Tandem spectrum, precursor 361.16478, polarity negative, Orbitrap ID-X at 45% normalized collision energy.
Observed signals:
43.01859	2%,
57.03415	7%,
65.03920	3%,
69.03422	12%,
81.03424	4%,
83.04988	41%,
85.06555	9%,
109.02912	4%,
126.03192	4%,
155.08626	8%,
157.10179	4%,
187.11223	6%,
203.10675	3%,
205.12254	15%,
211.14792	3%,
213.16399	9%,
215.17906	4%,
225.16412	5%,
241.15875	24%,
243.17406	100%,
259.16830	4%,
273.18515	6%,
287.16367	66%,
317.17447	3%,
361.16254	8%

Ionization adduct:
[M-H]-
What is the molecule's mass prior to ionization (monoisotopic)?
362.1729
Annotated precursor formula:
C20H25O6-
Formula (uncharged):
C20H26O6
Unsaturation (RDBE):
8
Ontology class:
Prenol lipids / Terpene lactones
Structural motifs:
lactone; alcohol
Any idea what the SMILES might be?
CC1CCC23COC(=O)C2=CC(O)CC3C1(C)CCC1=CC(O)OC1=O
